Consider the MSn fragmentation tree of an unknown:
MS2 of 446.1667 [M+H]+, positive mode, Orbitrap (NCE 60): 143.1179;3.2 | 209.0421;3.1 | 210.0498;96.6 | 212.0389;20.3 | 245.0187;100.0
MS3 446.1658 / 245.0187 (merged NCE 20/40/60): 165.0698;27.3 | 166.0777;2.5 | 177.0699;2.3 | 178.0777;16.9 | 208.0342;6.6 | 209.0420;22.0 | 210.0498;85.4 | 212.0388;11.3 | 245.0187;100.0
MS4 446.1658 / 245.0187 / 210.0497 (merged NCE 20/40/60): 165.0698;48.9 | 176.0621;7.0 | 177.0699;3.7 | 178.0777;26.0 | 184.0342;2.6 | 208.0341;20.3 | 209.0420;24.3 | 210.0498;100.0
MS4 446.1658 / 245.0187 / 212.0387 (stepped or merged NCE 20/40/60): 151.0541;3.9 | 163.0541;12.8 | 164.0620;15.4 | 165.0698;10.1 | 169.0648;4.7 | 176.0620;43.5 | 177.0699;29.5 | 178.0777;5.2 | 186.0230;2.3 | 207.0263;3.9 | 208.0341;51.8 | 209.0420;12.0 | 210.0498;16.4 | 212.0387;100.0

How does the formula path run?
C23H29ClN3O2S+, minus C9H19N3O2 gives C14H10ClS+, minus Cl gives C14H10S+
C23H29ClN3O2S+, minus C9H19N3O2 gives C14H10ClS+, minus HS gives C14H9Cl+
FORMULA	C23H28ClN3O2S
SMILES	NC(=O)CCN1CCN(CCOC2Cc3cc(Cl)ccc3Sc3ccccc32)CC1
NAME	3-(4-{2-[(2-chloro-10,11-dihydrodibenzo[b,f]thiepin-10-yl)oxy]ethyl}-1-piperazinyl)propanamide
